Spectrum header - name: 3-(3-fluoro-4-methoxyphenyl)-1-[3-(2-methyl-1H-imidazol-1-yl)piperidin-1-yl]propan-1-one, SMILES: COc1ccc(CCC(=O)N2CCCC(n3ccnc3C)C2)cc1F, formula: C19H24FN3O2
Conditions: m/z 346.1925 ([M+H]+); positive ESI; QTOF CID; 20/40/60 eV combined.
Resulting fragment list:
[
83.0613(30) "C4H7N2+"
84.0815(1000) "C5H10N+"
139.0558(244) "C8H8FO+"
264.1400(327) "C15H19FNO2+"
346.1935(825) "C19H25FN3O2+"
]
CCS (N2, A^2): 173.7
